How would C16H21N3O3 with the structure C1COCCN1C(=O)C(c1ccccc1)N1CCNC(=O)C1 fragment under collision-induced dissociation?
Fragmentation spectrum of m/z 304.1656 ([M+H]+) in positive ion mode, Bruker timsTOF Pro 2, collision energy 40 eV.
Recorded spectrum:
91.054 (9, C7H7+), 99.056 (7, C4H7N2O+), 100.063 (6, C4H8N2O+), 105.070 (12), 132.081 (16, C9H10N+), 161.108 (39, C10H13N2+), 176.107 (100, C11H14NO+), 189.103 (38, C11H13N2O+)
CCS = 171.4
